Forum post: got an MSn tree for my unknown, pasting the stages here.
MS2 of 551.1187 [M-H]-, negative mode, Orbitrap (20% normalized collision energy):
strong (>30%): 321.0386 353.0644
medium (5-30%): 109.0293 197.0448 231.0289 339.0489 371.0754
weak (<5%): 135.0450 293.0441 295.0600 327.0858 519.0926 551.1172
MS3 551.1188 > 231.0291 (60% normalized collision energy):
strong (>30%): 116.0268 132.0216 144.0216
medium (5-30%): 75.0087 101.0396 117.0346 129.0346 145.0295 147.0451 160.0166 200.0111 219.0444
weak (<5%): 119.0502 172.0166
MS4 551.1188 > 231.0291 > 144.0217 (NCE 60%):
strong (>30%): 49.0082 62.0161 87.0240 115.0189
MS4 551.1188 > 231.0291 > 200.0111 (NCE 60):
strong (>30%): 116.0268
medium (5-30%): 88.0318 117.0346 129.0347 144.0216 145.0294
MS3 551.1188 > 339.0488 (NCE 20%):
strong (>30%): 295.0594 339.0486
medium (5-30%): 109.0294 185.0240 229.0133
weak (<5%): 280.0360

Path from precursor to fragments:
C28H23O12- -(C16H16O7)-> C12H7O5- -(C3H3O3)-> C9H4O2-
C28H23O12- -(C16H16O7)-> C12H7O5- -(CH3O)-> C11H4O4-
C28H23O12- -(C10H12O5)-> C18H11O7-
{"formula": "C28H24O12", "name": "Monomethyl lithospermate", "smiles": "COC(=O)C1c2c(C=CC(=O)OC(Cc3ccc(O)c(O)c3)C(=O)O)ccc(O)c2OC1c1ccc(O)c(O)c1", "reported_from": "Salvia miltiorrhiza, Lithospermum erythrorhizon"}
